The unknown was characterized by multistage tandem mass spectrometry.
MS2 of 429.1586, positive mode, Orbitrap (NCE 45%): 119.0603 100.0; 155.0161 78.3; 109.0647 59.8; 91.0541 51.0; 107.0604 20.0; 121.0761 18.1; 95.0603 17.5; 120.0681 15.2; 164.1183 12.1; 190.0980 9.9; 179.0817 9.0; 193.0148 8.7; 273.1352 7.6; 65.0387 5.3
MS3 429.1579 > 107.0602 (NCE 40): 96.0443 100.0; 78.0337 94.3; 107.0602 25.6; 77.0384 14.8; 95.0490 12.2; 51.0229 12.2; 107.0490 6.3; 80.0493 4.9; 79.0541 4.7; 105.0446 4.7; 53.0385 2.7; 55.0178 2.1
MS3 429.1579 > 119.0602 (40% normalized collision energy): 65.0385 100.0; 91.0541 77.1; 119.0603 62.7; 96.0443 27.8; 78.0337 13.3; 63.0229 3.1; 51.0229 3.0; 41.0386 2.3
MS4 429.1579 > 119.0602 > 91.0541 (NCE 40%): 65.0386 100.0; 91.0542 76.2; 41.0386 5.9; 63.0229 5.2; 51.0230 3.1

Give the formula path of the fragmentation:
C21H25N4O4S+ -(C15H18N2O4S)-> C6H7N2+
C21H25N4O4S+ -(C14H18N2O4S)-> C7H7N2+ -(N2)-> C7H7+
{"adduct": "[M+H]+", "formula": "C21H24N4O4S", "smiles": "Cc1ccc(S(=O)(=O)N2C(=O)CCC2C(=O)N2CCN(c3ccccn3)CC2)cc1", "name": "1-(4-METHYLBENZENESULFONYL)-5-[4-(PYRIDIN-2-YL)PIPERAZINE-1-CARBONYL]PYRROLIDIN-2-ONE"}
